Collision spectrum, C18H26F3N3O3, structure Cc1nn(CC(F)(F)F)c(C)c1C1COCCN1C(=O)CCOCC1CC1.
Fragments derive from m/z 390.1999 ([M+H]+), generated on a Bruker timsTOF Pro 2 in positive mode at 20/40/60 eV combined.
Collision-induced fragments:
large [> 30 %]: 116.0709 [C5H10NO2+] / 170.1182 [C9H16NO2+] / 390.2003 [C18H27F3N3O3+] / 86.0600 [C4H8NO+] / 212.1288 [C11H18NO3+] / 98.0601 [C5H8NO+] / 221.0902 [C9H12F3N2O+]
medium [5–30 %]: 158.0820 [C7H12NO3+] / 336.1533 [C14H21F3N3O3+] / 275.1373 / 191.0798 [C8H10F3N2+] / 124.0368 / 264.1321 [C11H17F3N3O+] / 152.1075 [C9H14NO+]
small [≤ 5 %]: 72.0445 [C3H6NO+] / 205.0949 [C9H12F3N2+] / 179.0791 [C7H10F3N2+] / 203.0796 [C9H10F3N2+] / 140.1073 [C8H14NO+] / 142.0867 [C7H12NO2+]
CCS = 186.6
